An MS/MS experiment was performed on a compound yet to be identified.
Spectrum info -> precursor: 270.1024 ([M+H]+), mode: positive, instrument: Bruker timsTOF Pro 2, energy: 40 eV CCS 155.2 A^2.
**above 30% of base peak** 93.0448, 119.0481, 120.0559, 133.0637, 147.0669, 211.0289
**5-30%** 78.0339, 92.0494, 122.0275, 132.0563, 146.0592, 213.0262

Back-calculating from [M+H]+, 270.1024 - 1.0073 yields a neutral mass of 269.0951 Da.
Mass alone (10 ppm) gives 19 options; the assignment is C10H15N5O2S, error +1.8 ppm, RDBE 6.
Here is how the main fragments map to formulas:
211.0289 C7H7N4O2S+, loss of C3H9N
147.0669 C7H7N4+, loss of C3H9NO2S
132.0563 C7H6N3+, loss of C3H10N2O2S
122.0275 C3H8NO2S+, loss of C7H8N4
120.0559 C6H6N3+, loss of C4H10N2O2S
Bond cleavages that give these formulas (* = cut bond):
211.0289 *S(=O)(=O)NCc1nnc2ccccn12
147.0669 *NCc1nnc2ccccn12
132.0563 *Cc1nnc2ccccn12
122.0275 *S(=O)(=O)N(C)CC
ID: CCN(C)S(=O)(=O)NCc1nnc2ccccn12  FORMULA: C10H15N5O2S
